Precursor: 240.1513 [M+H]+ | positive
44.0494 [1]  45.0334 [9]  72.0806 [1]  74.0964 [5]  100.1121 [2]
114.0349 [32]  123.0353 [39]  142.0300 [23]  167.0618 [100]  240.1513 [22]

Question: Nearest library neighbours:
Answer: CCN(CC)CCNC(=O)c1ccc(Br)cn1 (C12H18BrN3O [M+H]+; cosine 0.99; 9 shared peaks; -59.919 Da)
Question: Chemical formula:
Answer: C12H18FN3O
Question: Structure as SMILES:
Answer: CCN(CC)CCNC(=O)c1ccc(F)cn1
Question: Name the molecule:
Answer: Melanin probe-1
Question: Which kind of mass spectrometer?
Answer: Orbitrap ID-X
Question: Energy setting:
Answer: stepped or merged NCE 20/30/60
